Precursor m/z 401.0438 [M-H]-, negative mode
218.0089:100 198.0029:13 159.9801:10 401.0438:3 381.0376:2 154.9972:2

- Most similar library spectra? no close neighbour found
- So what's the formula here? C16H16F2N2O4S2
- Formula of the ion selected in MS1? C16H15F2N2O4S2-
- Product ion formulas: 218.0089 C8H6F2NO2S-; 198.0029 C8H5FNO2S-; 159.9801 C6H2F2OS-
- What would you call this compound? PEPA
- Canonical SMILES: NC(=O)COc1c(F)cc(SCCNS(=O)(=O)c2ccccc2)cc1F
- Which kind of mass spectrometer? Orbitrap ID-X
- CE: NCE 15%
